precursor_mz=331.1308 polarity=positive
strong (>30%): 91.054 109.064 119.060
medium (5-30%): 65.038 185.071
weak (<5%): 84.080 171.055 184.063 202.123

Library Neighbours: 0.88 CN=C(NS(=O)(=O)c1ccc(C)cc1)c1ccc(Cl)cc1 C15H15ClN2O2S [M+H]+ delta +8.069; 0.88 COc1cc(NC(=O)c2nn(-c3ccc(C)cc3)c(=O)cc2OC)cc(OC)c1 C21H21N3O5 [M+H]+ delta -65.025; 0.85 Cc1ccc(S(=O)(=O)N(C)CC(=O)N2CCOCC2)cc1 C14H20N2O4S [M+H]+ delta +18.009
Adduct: [M+H]+
Neutral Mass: 330.1229
Formula: C18H14N6O
Fragments: 171.055 C10H7N2O+; 91.054 C7H7+
Rdbe: 15
Smiles: Cc1ccc(-n2nnc(C(=O)Nc3cccc4ncccc34)n2)cc1
Instrument: Orbitrap ID-X
Collision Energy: NCE 30
